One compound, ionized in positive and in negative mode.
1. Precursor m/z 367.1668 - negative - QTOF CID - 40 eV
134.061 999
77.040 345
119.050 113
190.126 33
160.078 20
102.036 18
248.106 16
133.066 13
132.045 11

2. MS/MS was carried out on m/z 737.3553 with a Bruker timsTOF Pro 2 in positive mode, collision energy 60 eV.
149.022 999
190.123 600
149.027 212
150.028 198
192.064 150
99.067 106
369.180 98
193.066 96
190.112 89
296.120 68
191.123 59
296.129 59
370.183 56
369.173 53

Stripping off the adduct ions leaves 368.1741 from 367.1668 as [M-H]-; 368.1740 from 737.3553 as [2M+H]+.
Formula	C21H24N2O4
Fragments	from the [M-H]- precursor, 190.126 C12H16NO-; 134.061 C8H8NO-; 119.050 C8H7O-; 77.040 C6H5-
Smiles	CN(CC1OCCN(C)C1c1ccccc1)C(=O)c1cccc(C(=O)O)c1
